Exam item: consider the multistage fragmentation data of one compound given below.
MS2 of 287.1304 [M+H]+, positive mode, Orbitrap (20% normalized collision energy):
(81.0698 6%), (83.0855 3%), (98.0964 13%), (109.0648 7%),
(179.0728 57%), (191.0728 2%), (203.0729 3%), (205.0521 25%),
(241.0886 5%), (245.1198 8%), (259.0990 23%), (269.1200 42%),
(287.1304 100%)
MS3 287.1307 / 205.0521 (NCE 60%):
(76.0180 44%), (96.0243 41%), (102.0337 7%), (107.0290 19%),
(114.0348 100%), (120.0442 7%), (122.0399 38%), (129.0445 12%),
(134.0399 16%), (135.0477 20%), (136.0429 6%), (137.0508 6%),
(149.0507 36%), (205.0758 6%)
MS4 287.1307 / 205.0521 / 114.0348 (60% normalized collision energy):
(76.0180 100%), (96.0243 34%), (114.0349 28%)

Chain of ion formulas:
C15H16FN4O+, minus C6H10 gives C9H6FN4O+
So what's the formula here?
C15H15FN4O
What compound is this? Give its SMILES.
n1(-c2ncccc2F)ccc(NC(=O)C2CC23CCC3)n1
